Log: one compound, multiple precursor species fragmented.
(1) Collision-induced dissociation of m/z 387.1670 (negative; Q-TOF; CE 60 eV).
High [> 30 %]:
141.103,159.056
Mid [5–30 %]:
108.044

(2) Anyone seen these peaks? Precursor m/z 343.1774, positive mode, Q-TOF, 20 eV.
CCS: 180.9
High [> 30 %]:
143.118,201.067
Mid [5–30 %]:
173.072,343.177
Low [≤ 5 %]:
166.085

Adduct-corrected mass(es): 342.1688 from 387.1670 as [M+HCOO]-; 342.1701 from 343.1774 as [M+H]+.
Formula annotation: C18H22N4O3
Determine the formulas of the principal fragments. from the [M+HCOO]- precursor, 159.056 C9H7N2O-; 141.103 C7H13N2O-; 108.044 C6H6NO-
Compound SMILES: c1(=O)c2cccc(C)c2ncn1CC(=O)N1CC(C(N)=O)CCC1C
